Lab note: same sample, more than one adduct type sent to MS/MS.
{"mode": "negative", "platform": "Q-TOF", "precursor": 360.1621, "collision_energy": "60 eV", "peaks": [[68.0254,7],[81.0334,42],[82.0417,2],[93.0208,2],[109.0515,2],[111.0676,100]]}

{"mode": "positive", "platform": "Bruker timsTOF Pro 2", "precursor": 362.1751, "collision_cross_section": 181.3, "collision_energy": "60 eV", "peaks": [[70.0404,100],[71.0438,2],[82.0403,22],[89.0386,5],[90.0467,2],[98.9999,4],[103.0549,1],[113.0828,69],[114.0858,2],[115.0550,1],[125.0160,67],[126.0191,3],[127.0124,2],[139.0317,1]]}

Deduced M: 361.1694 from 360.1621 as [M-H]-, 361.1678 from 362.1751 as [M+H]+.
Molecular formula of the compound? C18H24ClN5O. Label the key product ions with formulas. from the [M-H]- precursor, 111.0676 C4H7N4-, 81.0334 C5H5O-, 68.0254 C2H2N3-. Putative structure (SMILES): CN(Cc1nnc[nH]1)C(=O)NC1CCCCCC1c1ccc(Cl)cc1.
